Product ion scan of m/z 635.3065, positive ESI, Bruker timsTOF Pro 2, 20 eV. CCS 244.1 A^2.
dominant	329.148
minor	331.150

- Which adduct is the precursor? [2M+Na]+
- Neutral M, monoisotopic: 306.1580
- Anyone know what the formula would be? C16H22N2O4
